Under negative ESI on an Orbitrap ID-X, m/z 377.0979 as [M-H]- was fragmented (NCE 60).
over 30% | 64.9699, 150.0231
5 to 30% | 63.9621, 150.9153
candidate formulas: C12H27ClN2O5S2 (+0.5 ppm), C18H19FN2O4S (+0.6 ppm), C13H26Cl2FN2O3P (+2.5 ppm), C13H29Cl2N2O2PS (-3.3 ppm); 73 CHNOPSFCl formulas within 5 ppm
formula: C18H19FN2O4S
precursor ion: C18H18FN2O4S-
fragments: 150.0231 C4H8NO3S-, 64.9699 HO2S-, 63.9621 O2S-
rdbe: 10
smiles: Cc1cc(NC(=O)c2cccc(S(=O)(=O)NC3CCOC3)c2)ccc1F
